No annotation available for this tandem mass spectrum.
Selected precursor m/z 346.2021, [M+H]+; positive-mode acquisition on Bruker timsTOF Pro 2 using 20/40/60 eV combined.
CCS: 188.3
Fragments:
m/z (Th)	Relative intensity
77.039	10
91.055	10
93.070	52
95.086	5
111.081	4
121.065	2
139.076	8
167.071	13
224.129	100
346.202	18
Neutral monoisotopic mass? 345.1940. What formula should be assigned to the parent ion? C20H28NO4+. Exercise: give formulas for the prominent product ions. 224.129 C12H18NO3+, 167.071 C9H11O3+, 93.070 C7H9+. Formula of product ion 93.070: C7H9+. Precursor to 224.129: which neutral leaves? C8H10O. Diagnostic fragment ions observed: 77.039 = phenyl. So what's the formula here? C20H27NO4. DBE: 8. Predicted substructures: carboxylic acid; amide; benzene ring. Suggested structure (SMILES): Cc1cccc(C)c1OCC(C)NC(=O)C12CCC(C(=O)O)(CC1)C2.
